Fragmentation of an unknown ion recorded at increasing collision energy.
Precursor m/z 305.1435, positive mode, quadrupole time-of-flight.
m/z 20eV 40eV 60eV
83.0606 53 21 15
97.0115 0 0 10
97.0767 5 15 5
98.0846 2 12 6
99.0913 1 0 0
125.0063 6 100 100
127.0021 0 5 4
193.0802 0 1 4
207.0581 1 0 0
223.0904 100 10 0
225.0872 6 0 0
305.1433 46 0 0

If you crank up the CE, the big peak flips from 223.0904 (C11H15N2OS+) to 125.0063 (C6H5OS+).
1. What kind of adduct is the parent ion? [M+H]+
2. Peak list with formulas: 223.0904 C11H15N2OS+; 125.0063 C6H5OS+; 98.0846 C5H10N2+; 97.0767 C5H9N2+; 97.0115 C5H5S+; 83.0606 C4H7N2+
3. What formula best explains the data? C15H20N4OS
4. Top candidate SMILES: s1c(C)ccc1C(=O)N1CCN(C)C(c2nccn2C)C1
